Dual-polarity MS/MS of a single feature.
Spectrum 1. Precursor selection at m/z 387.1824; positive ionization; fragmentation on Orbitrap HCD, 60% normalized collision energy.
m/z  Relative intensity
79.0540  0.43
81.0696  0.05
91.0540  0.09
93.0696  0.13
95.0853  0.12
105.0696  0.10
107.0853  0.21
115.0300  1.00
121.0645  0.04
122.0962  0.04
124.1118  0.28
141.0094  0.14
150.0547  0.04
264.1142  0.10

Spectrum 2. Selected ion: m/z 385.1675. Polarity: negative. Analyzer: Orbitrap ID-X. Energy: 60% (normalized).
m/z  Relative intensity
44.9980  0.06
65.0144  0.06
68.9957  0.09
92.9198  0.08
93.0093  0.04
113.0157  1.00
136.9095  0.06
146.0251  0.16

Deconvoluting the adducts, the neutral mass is 386.1751 from 387.1824 as [M+H]+; 386.1748 from 385.1675 as [M-H]-.
- Which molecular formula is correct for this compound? C20H23FN4O3
- For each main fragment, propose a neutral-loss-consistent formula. from the [M-H]- precursor, 146.0251 C8H4NO2-; 113.0157 C4H2FN2O-; 93.0093 C4HN2O-; 65.0144 C3HN2-
- Suggested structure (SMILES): COc1cccc(NC(=O)N2CC3CCCC3(COc3ncc(F)cn3)C2)c1
